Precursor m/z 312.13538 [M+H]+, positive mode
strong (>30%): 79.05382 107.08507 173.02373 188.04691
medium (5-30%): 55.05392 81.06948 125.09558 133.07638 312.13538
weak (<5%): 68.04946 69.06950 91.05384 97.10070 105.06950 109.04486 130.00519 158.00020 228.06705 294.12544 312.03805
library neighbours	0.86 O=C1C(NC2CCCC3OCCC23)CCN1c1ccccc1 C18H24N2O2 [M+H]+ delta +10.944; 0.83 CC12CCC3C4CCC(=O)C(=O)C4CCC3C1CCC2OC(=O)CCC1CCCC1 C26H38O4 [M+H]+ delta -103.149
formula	C16H22ClNO3
fragments	188.04691 C8H11ClNO2+; 107.08507 C8H11+; 79.05382 C6H7+
rdbe	6
groups	amide; methoxy; benzene ring; aryl chloride
name	N-(4-chloro-2,5-dimethoxyphenyl)-3-cyclopentylpropanamide
smiles	COc1cc(NC(=O)CCC2CCCC2)c(OC)cc1Cl
instrument	Orbitrap ID-X
collision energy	stepped or merged NCE 15/20/45/60
